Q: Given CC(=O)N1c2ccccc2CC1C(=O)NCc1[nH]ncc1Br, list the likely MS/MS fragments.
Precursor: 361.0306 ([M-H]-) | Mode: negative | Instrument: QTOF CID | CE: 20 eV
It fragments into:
HIGH, over 30%: m/z 319.0198
MID, 5 to 30%: m/z 161.0723, 203.0831, 361.0303
LOW, up to 5%: m/z 215.9770
CCS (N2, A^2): 184.2
